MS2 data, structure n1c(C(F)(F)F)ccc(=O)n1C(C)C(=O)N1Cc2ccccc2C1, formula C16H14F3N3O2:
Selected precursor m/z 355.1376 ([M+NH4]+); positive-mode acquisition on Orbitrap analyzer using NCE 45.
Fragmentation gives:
m/z = 59.049 I = 46
m/z = 67.029 I = 78
m/z = 86.060 I = 33
m/z = 87.044 I = 999
m/z = 93.045 I = 23
m/z = 119.049 I = 129
m/z = 121.063 I = 21
m/z = 123.055 I = 111
m/z = 130.065 I = 39
m/z = 131.049 I = 26
m/z = 132.080 I = 23
m/z = 137.071 I = 569
m/z = 147.044 I = 26
m/z = 153.066 I = 479
m/z = 178.061 I = 54
m/z = 293.140 I = 213
m/z = 309.134 I = 357
m/z = 311.150 I = 29
m/z = 337.130 I = 73
m/z = 355.139 I = 34
